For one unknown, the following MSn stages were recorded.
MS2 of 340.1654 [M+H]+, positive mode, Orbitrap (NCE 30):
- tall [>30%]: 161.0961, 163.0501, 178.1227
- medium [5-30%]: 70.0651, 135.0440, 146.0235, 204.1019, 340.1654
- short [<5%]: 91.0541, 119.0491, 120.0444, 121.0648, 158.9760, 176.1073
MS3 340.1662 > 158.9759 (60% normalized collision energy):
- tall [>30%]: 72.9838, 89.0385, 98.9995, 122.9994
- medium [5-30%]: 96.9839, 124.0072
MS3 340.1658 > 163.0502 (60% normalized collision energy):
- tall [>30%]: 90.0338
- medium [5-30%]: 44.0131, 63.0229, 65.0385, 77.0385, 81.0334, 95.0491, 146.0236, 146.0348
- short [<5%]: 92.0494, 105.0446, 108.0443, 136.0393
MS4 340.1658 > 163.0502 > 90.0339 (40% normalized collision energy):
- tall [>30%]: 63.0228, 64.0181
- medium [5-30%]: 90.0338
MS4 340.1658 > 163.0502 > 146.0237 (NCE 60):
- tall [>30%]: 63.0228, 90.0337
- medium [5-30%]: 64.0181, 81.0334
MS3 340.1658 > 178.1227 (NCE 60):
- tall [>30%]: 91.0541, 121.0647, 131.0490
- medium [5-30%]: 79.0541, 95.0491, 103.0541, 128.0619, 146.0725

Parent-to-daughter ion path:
C19H22N3O3+ -(C11H15NO)-> C8H7N2O2+ -(C2H3NO2)-> C6H4N+
C19H22N3O3+ -(C11H15NO)-> C8H7N2O2+ -(H3N)-> C8H4NO2+
C19H22N3O3+ -(C8H6N2O2)-> C11H16NO+
- Formula: C19H21N3O3
- SMILES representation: COc1ccc(C2CCN(C(=O)Nc3ccc(C(N)=O)cc3)C2)cc1
